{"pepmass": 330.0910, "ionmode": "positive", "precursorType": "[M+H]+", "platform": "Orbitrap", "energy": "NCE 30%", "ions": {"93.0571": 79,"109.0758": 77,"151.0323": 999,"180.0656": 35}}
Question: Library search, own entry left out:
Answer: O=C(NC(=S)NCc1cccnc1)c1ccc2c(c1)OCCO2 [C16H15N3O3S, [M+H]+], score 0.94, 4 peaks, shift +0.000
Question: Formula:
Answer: C16H15N3O3S
Question: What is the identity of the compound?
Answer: methyl 3-{[(pyridin-3-ylmethyl)carbamothioyl]carbamoyl}benzoate
Question: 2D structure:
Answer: c1ccncc1CNC(=S)NC(=O)c1cccc(C(=O)OC)c1
